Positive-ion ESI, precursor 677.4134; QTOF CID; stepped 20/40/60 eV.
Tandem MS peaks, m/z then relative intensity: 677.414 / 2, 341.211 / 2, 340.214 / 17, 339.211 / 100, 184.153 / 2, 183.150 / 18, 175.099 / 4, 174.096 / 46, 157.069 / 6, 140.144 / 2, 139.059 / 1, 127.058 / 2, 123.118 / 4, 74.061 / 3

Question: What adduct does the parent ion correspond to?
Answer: [2M+H]+
Question: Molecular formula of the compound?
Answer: C18H30N2O2S
Question: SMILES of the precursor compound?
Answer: C1(NC(=O)NC2CCOC3(CCSC3)C2)CCCC(C2CC2)C1
